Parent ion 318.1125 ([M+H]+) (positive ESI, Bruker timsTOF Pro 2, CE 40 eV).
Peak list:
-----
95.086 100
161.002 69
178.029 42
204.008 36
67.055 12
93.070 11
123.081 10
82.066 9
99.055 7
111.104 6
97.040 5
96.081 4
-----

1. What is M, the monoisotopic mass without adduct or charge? 317.1045
2. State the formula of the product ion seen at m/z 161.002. C4H5N2O3S+
3. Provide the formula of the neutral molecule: C12H19N3O5S
4. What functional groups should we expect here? carboxylic acid, aniline nitrogen, sulfonamide
5. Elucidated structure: c1(C)onc(N)c1S(=O)(=O)NC1CCCCCC1C(=O)O
